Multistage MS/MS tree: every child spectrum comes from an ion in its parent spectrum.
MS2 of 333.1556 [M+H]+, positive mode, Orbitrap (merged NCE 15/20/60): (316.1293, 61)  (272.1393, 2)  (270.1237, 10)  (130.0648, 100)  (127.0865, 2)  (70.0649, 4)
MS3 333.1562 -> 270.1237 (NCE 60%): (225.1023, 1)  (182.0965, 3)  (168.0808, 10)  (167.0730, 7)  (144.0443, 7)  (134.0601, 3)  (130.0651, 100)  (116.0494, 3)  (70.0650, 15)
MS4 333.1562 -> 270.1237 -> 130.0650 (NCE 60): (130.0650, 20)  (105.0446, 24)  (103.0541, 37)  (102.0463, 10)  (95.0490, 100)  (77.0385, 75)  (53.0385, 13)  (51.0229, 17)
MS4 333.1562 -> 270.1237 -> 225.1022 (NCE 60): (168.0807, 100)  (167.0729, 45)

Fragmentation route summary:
C16H21N4O4+ -(CH5NO2)-> C15H16N3O2+ -(C6H8N2O2)-> C9H8N+
C16H21N4O4+ -(CH5NO2)-> C15H16N3O2+ -(CH3NO)-> C14H13N2O+
{"formula": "C16H20N4O4", "smiles": "NC(=O)NCCCC(NC(=O)Cn1ccc2ccccc21)C(=O)O", "name": "EiM08-11096"}
